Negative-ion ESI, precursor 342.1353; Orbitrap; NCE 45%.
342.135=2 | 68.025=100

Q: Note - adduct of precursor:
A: [M-H]-
Q: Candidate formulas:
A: C12H27ClN3O4P (-0.6 ppm), C16H22FNO6 (-1.6 ppm), C20H17N5O (-2.1 ppm), C14H22ClF4N3 (-3.7 ppm), C17H26FNOS2 (-4.1 ppm); 24 CHNOPSFCl formulas within 5 ppm
Q: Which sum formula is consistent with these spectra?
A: C20H17N5O
Q: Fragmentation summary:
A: 68.025 C2H2N3-
Q: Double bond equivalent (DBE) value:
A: 15
Q: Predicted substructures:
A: amide, benzene ring, pyridine
Q: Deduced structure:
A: CCc1ccc(-c2cc(C(=O)Nn3cnnc3)c3ccccc3n2)cc1
